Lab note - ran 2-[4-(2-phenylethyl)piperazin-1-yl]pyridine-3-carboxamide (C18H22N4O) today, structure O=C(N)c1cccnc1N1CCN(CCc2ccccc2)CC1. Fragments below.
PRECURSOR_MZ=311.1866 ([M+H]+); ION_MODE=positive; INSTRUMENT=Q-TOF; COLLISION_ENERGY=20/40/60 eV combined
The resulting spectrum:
m/z:
77.040 79.055 92.050 103.055 105.071 119.061 145.077 147.056 160.113 161.071 164.083 190.097 294.161 311.188
Relative intensity:
0.12 0.11 0.08 0.10 0.80 0.12 0.09 0.70 0.19 0.27 0.27 0.07 0.41 1.00
ann:
[C6H5+] [C6H7+] [C6H6N+] [C8H7+] [C8H9+] [C7H7N2+] [C9H9N2+] [C8H7N2O+] [C11H14N+] [C9H9N2O+] [C8H10N3O+] [C10H12N3O+] [C18H20N3O+] [C18H23N4O+]
CCS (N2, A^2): 172.7
